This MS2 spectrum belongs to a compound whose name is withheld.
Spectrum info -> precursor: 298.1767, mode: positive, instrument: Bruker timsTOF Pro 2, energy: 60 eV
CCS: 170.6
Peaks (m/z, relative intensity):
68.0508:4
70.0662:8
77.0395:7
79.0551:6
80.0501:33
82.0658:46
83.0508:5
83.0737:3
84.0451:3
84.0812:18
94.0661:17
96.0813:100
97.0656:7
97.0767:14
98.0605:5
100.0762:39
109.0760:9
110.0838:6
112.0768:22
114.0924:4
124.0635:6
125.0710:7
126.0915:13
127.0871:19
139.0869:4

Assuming [M+H]+, what neutral mass results? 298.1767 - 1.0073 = 297.1694 Da.
For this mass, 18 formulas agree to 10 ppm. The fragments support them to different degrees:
C14H23N3O4 +1.9 ppm, 100%
C15H19N7 -2.6 ppm, 79%
C12H25F2N3OS +2.6 ppm, 86%
C8H24N7O3P +5.4 ppm, 80%
C12H20FN7O -6.4 ppm, 100%
Parsimony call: C14H23N3O4 (+1.9 ppm, RDBE 5) beats C12H20FN7O, which covers the fragments equally but needs more heteroatom kinds.
Assign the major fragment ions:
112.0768 C6H10NO+, loss of C8H14N2O3
100.0762 C5H10NO+, loss of C9H14N2O3
96.0813 C6H10N+, loss of C8H14N2O4
82.0658 C5H8N+, loss of C9H16N2O4
80.0501 C5H6N+, loss of C9H18N2O4
Fragment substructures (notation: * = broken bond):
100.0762 *N1CCCC(*)(O)C1
The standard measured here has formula C14H23N3O4 and structure Cc1nn(C)c(C)c1OCC(=O)N1CCCC(O)(CO)C1.
